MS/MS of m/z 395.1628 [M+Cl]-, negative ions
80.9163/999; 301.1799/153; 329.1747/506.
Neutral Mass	360.1937
Candidate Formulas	C21H28O5 (-0.8 ppm), C22H32S2 (-3.2 ppm), C10H30ClN8O2P (+4.5 ppm); 25 CHNOPSFCl formulas within 5 ppm
Formula	C21H28O5
Class	Hydroxysteroids
Smiles	CC12CCC(=O)C=C1CCC1C2C(=O)CC2(C)C1CCC2(O)C(=O)CO
Name	cortisone
Reported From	Homo sapiens
Instrument	Orbitrap ID-X
Collision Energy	NCE 30%
